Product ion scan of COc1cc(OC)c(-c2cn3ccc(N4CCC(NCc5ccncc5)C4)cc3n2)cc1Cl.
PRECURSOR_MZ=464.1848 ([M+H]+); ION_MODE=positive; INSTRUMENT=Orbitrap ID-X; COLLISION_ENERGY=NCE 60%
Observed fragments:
147.0913;28 C9H11N2+,272.0588;26 C14H11ClN3O+,300.0541;24,301.0621;28,302.0700;36,315.0771;99 C16H14ClN3O2+,316.0850;100 C16H15ClN3O2+,330.1004;19 C17H17ClN3O2+
